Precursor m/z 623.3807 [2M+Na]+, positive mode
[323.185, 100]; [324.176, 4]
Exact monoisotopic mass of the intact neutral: 300.1950
Deduce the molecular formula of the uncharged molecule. C17H24N4O
MS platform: Bruker timsTOF Pro 2
CE: 20 eV
Collision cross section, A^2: 250.4
